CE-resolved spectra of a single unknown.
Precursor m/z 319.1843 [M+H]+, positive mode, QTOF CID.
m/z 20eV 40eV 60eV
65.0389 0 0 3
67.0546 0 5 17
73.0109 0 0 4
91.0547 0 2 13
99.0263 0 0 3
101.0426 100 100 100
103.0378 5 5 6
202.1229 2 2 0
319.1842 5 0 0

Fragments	101.0426 C5H9S+, 91.0547 C7H7+, 67.0546 C5H7+
Formula	C18H26N2OS
Smiles	O=C(c1ccc(CNC2CCCSC2)cc1)N1CCCCC1
